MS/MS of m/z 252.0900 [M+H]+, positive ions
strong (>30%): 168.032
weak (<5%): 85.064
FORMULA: C12H14ClN3O
FRAGMENTS: 168.032 C7H7ClN3+
SMILES: ClCc1nn(C2CCOCC2)c2ncccc12
NAME: 3-(Chloromethyl)-1-(tetrahydro-2H-pyran-4-yl)-1H-pyrazolo[3,4-b]pyridine
INSTRUMENT: Orbitrap ID-X
COLLISION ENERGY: NCE 15
